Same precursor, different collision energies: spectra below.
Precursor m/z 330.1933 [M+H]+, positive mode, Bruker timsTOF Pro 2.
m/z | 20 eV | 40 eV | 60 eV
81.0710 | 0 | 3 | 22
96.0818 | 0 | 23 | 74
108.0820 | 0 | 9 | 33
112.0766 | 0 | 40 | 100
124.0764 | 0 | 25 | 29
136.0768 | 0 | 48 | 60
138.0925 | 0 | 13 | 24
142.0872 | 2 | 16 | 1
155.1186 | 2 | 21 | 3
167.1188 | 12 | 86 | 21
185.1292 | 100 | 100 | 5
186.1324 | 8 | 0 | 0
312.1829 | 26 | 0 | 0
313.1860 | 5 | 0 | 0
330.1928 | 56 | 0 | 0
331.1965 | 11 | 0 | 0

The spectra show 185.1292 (C9H17N2O2+) as the strongest signal at low energy, with 112.0766 (C6H10NO+) taking its place at high energy.
1. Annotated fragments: 312.1829 C17H22N5O+; 185.1292 C9H17N2O2+; 167.1188 C9H15N2O+; 155.1186 C8H15N2O+; 142.0872 C7H12NO2+; 138.0925 C8H12NO+; 136.0768 C8H10NO+; 124.0764 C7H10NO+
2. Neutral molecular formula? C17H23N5O2
3. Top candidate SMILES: CNC(=O)CC1(O)CCCN(Cc2ncnn2-c2ccccc2)C1
